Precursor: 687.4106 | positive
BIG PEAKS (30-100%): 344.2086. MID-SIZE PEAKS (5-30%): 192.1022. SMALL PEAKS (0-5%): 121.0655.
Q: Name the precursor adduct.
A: [2M+H]+
Q: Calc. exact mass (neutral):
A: 343.2008
Q: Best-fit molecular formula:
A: C18H25N5O2
Q: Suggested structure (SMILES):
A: Cc1nnc2n1CC(NCc1ccccc1OCC(=O)N(C)C)CC2
Q: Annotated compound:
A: N,N-dimethyl-2-{2-[({3-methyl-5H,6H,7H,8H-[1,2,4]triazolo[4,3-a]pyridin-6-yl}amino)methyl]phenoxy}acetamide
Q: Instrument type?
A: Bruker timsTOF Pro 2
Q: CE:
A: 40 eV
Q: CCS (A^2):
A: 261.9
